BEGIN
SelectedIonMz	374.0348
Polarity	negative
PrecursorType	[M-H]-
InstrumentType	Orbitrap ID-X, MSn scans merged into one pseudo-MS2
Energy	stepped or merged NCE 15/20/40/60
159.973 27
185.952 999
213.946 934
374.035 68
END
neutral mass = 375.0429
precursor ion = C19H14Cl2NO3-
fragments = 213.946 C8H2Cl2NO2-, 185.952 C7H2Cl2NO-
formula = C19H15Cl2NO3
rdbe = 12
groups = lactam; ketone; alcohol; benzene ring; aryl chloride
smiles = O=C(CC1(O)C(=O)Nc2c(Cl)ccc(Cl)c21)c1ccc(C2CC2)cc1
